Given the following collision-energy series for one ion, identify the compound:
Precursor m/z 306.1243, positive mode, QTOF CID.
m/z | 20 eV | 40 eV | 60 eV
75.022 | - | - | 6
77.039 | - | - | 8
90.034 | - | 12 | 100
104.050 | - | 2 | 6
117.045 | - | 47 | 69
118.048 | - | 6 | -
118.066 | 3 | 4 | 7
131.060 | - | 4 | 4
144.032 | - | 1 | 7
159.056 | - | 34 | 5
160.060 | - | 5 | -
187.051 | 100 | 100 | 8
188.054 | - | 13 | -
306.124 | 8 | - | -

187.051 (C10H7N2O2+) dominates at low energy and 90.034 (C6H4N+) at high energy.
ADDUCT	[M+H-H2O]+
FRAGMENTS	187.051 C10H7N2O2+, 159.056 C9H7N2O+, 117.045 C7H5N2+, 90.034 C6H4N+
FORMULA	C18H17N3O3
NAME	N-{[2-(hydroxymethyl)phenyl]methyl}-3-(5-methyl-1,2,4-oxadiazol-3-yl)benzamide
SMILES	Cc1nc(-c2cccc(C(=O)NCc3ccccc3CO)c2)no1
